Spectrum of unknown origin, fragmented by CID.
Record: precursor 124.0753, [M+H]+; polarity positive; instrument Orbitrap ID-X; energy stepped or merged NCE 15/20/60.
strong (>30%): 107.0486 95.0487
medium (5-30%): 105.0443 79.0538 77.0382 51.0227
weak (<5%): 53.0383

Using [M+H]+, the arithmetic 124.0753 - 1.0073 gives 123.0680 Da for M.
Got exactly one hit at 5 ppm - C7H9NO, -3.2 ppm error, RDBE 4.
Top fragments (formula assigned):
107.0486 C7H7O+, loss of ammonia (H3N)
95.0487 C6H7O+, loss of CH3N
79.0538 C6H7+, loss of CH3NO
77.0382 C6H5+, loss of CH5NO; phenyl
What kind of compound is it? Benzenoids > Benzene and substituted derivatives
Answer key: 2-(Aminomethyl)phenol (C7H9NO); SMILES NCc1ccccc1O
